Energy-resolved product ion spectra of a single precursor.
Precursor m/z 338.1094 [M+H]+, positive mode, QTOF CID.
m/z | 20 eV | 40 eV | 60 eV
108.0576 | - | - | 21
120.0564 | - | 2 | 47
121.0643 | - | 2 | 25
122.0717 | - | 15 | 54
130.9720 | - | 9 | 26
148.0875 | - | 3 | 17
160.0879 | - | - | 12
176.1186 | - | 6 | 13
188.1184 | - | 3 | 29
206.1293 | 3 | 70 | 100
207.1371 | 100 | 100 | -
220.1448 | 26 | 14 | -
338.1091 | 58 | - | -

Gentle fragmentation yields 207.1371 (C11H17N3O+) as the main ion, while stronger fragmentation makes 206.1293 (C11H16N3O+) the main ion.
Question: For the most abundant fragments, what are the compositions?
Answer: 220.1448 C12H18N3O+, 207.1371 C11H17N3O+, 206.1293 C11H16N3O+, 188.1184 C11H14N3+, 176.1186 C10H14N3+, 148.0875 C8H10N3+, 130.9720 C5H4ClS+, 122.0717 C6H8N3+
Question: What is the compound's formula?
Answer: C16H20ClN3OS
Question: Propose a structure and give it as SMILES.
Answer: OCC1CCN(c2ccc(NCc3sccc3Cl)nc2)CC1
